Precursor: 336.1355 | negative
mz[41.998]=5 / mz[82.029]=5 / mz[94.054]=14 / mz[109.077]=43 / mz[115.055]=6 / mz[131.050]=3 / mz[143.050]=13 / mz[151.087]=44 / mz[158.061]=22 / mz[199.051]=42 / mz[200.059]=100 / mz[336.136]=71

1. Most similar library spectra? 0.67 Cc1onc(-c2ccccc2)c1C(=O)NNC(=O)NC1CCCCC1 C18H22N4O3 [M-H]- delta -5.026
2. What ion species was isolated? [M-H]-
3. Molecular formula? C19H19N3O3
4. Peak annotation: 200.059 C11H8N2O2-, 151.087 C8H11N2O-, 109.077 C6H9N2-
5. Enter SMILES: CCC(=NNC(=O)c1c(-c2ccccc2)noc1C)c1ccc(C)o1
6. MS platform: Orbitrap ID-X, MSn scans merged into one pseudo-MS2
7. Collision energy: NCE 20/30/40/60 merged
